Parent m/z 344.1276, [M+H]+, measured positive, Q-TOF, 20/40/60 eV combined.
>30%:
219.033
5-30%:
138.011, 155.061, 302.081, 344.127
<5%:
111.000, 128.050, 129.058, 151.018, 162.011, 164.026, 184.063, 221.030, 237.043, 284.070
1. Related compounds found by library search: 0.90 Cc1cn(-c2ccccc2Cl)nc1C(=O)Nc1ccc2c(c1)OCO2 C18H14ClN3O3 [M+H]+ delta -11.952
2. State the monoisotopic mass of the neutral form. 343.1200
3. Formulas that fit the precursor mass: C17H18ClN5O (+1.0 ppm), C10H23ClN5O4P (+7.9 ppm), C17H23ClFNOS (+8.8 ppm); 68 CHNOPSFCl formulas within 10 ppm
4. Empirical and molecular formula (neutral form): C17H18ClN5O
5. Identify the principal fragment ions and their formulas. 302.081 C14H13ClN5O+; 219.033 C11H8ClN2O+; 155.061 C10H7N2+; 111.000 C6H4Cl+
6. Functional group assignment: amide, benzene ring, pyrazole, aryl chloride
7. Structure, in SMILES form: Cc1cn(-c2ccccc2Cl)nc1C(=O)Nc1cnn(C(C)C)c1
